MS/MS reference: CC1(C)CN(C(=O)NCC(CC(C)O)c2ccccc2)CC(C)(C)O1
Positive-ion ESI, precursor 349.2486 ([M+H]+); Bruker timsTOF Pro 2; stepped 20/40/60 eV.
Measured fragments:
M/Z;relative abundance [%];Annotation
126.128;100;C8H16N+
349.250;45;C20H33N2O3+
331.239;33;C20H31N2O2+
144.139;32;C8H18NO+
70.066;8;C4H8N+
145.101;7;C11H13+
91.054;6;C7H7+
73.065;6;C4H9O+
313.228;6;C20H29N2O+
124.112;5;C8H14N+
82.065;5;C5H8N+
117.070;4;C9H9+
